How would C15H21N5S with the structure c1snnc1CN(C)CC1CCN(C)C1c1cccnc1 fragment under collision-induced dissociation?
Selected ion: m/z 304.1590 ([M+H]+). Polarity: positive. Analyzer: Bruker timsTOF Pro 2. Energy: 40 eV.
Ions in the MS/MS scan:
175.1235/4 (C11H15N2+), 173.1079/3 (C11H13N2+), 142.0441/100 (C5H8N3S+), 132.0816/23 (C9H10N+), 130.0658/14 (C9H8N+), 117.0586/8 (C8H7N+), 114.0383/7, 113.0302/4, 87.0276/5, 85.0121/3, 82.0660/3 (C5H8N+), 81.0581/4 (C5H7N+), 80.0506/6 (C5H6N+), 73.0117/5, 70.9966/24, 70.0660/4 (C4H8N+)
CCS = 168.0
